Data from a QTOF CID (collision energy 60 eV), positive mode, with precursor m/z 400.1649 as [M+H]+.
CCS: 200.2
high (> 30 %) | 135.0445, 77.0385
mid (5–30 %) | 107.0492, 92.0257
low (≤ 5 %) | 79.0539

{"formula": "C24H21N3O3", "precursor_ion": "C24H22N3O3+", "diagnostic_ions": "135.0445 = methylenedioxybenzyl or methoxybenzoyl, 77.0385 = phenyl", "smiles": "COc1cccc(C(=O)Nc2ccc(C)cc2-c2nc3ccc(C)cc3nc2O)c1"}
